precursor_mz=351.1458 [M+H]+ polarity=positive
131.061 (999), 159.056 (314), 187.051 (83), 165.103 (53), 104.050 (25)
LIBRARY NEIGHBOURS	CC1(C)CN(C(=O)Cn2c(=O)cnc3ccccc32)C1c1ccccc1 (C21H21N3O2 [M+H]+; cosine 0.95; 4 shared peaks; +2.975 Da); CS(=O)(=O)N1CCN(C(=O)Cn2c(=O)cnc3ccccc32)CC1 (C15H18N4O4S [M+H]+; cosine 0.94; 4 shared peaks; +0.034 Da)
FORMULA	C19H18N4O3
FRAGMENTS	187.051 C10H7N2O2+; 165.103 C9H13N2O+; 159.056 C9H7N2O+; 131.061 C8H7N2+
SMILES	CC(=O)N(C)c1ccc(NC(=O)Cn2c(=O)cnc3ccccc32)cc1
INSTRUMENT	Bruker timsTOF Pro 2
COLLISION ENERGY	40 eV
CCS	193.9
